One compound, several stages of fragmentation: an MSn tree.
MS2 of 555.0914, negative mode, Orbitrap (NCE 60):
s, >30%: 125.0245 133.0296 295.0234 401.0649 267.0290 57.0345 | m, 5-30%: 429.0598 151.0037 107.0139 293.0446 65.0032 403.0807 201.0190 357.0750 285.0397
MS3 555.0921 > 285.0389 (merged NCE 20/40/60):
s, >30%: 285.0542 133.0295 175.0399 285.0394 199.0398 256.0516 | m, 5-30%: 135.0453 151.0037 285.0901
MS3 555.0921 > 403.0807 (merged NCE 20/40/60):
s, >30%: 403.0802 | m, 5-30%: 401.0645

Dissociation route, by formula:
C30H19O11- -(C15H10O5)-> C15H9O6-
C30H19O11- -(C7H4O4)-> C23H15O7-
What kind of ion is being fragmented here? [M-H]-
Which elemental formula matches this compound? C30H20O11
Which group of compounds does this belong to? Phenylpropanoids and polyketides > Flavonoids > Biflavonoids and polyflavonoids
Give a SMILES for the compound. O=C1c2c(O)cc(O)cc2OC(c2ccc(O)c(O)c2)C1c1c(O)cc(O)c2c(=O)cc(-c3ccc(O)cc3)oc12
Name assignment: 3'-Hydroxy-Volkensiflavon
Which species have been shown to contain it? Garcinia nervosa
